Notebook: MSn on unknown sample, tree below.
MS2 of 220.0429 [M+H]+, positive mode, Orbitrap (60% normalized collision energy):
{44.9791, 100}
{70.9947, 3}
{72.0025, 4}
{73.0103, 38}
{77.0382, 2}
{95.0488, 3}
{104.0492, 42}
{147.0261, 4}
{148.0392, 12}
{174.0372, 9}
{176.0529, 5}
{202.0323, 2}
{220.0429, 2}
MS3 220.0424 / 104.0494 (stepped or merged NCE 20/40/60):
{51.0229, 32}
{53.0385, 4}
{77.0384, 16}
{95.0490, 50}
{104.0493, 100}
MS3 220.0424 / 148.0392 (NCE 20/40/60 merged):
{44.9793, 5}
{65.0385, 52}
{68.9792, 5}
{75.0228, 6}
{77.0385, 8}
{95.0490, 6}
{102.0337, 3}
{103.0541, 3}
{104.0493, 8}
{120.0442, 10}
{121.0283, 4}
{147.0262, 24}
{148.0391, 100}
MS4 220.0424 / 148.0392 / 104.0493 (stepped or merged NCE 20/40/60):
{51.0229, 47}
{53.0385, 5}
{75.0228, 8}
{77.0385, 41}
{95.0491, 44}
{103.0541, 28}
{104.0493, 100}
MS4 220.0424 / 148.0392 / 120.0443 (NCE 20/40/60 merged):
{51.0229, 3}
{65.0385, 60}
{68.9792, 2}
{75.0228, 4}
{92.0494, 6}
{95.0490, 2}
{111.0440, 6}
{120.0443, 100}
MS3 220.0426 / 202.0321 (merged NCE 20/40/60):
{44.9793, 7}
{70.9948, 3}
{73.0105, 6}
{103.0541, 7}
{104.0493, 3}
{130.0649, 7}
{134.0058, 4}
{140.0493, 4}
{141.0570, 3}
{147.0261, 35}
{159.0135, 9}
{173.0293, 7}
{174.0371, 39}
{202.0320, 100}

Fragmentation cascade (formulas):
C11H10NO2S+, minus H2O gives C11H8NOS+
Q: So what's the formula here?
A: C11H9NO2S
Q: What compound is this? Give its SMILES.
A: Cc1csc(-c2ccc(C(=O)O)cc2)n1
